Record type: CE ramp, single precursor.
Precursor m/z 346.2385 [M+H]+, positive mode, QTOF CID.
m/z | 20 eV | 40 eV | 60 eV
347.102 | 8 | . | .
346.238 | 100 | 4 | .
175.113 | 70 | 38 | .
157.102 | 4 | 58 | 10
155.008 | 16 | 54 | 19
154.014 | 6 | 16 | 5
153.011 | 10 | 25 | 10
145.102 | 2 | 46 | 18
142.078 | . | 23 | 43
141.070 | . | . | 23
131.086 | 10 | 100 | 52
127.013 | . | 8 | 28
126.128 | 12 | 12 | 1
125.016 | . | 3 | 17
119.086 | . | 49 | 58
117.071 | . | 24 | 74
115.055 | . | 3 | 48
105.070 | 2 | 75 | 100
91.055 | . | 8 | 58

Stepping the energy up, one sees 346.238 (C21H32NO3+) lose its lead to 105.070 (C8H9+).
Best-fit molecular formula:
C21H31NO3
Deduced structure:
C1CC(C(=O)N2CCC(O)CC(C)(C)C2)(c2ccccc2C)CCO1
